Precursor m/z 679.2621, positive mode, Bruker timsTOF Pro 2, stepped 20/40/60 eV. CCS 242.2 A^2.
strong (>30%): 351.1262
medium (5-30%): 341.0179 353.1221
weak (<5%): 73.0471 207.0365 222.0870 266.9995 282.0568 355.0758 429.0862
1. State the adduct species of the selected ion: [2M+Na]+
2. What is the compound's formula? C17H20N4OS
3. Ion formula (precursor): C34H40N8NaO2S2+
4. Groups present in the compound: amide; thioether; benzene ring; pyrrolidine
5. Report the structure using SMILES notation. O=C(C1CCCN1c1cnc2ccccc2n1)N1CCSCC1
